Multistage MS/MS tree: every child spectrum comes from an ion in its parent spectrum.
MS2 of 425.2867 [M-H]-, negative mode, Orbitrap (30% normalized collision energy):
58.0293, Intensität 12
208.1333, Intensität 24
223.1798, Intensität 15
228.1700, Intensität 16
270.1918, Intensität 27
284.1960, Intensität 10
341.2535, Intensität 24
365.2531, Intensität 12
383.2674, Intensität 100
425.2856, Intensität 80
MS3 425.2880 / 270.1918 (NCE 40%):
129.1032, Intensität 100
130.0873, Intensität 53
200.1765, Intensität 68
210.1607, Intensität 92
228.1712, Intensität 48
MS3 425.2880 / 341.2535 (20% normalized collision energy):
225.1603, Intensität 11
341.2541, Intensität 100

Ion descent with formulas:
C20H37N6O4-, minus C8H13NO2 gives C12H24N5O2-
Formula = C20H38N6O4
Class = Amino acids, peptides, and analogues
Name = Leupeptin
Smiles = O=C(C)NC(CC(C)C)C(=O)NC(CC(C)C)C(=O)NC(C=O)CCCN=C(N)N
Main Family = Streptomycetaceae
